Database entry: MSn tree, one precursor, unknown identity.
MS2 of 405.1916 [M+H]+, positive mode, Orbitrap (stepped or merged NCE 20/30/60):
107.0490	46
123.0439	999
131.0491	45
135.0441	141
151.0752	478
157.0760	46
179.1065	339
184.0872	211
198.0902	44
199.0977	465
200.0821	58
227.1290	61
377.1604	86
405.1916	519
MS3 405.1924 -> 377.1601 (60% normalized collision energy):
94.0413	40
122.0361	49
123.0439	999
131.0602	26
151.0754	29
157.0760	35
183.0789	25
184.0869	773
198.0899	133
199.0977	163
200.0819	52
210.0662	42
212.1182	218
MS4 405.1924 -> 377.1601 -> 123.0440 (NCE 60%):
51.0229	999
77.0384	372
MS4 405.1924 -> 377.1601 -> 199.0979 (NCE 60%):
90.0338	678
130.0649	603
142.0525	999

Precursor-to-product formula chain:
C23H25N4O3+ -(C2H4)-> C21H21N4O3+ -(C10H10O3)-> C11H11N4+
Q: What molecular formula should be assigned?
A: C23H24N4O3
Q: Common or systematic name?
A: 5-[(3,4-DIETHOXYPHENYL)METHYL]-3-[3-(1-METHYL-1H-PYRAZOL-5-YL)PHENYL]-1,2,4-OXADIAZOLE
Q: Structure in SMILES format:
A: CCOc1ccc(Cc2nc(-c3cccc(-c4ccnn4C)c3)no2)cc1OCC
